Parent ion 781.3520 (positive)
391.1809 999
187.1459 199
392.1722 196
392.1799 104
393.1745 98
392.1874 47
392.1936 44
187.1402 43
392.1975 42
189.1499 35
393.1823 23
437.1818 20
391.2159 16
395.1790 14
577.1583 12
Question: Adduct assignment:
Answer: [2M+H]+
Question: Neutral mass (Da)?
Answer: 390.1726
Question: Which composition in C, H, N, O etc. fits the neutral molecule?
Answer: C19H26N4O3S
Question: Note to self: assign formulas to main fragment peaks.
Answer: 187.1459 C9H19N2O2+
Question: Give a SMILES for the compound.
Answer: CCc1ccc2nc(NC(=O)N3CCC(C(=O)NCCCO)CC3)sc2c1
Question: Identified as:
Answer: N1-(6-ethyl-1,3-benzothiazol-2-yl)-N4-(3-hydroxypropyl)piperidine-1,4-dicarboxamide
Question: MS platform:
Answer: Bruker timsTOF Pro 2
Question: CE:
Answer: 20 eV
Question: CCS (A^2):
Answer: 277.4
